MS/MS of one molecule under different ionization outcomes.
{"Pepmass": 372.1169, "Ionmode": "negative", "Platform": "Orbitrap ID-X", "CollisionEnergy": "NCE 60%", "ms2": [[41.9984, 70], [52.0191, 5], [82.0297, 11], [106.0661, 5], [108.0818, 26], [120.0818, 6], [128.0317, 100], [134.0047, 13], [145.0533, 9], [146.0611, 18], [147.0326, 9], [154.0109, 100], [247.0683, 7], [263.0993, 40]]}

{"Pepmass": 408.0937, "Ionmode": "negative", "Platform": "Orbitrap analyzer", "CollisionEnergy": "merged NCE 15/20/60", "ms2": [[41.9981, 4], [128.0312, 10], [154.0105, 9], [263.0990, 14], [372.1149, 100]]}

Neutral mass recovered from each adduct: 373.1242 from 372.1169 as [M-H]-, 373.1243 from 408.0937 as [M+Cl]-.
FORMULA	C19H17F2N3O3
FRAGMENTS	from the [M+Cl]- precursor, 372.1149 C19H16F2N3O3-, 154.0105 C7H2F2NO-, 128.0312 C6H4F2N-, 41.9981 CNO-
NAME	GLP-26
SMILES	n1(C)c(C)c(C(=O)C(=O)NCC#C)c(C)c1C(=O)Nc1ccc(F)c(F)c1
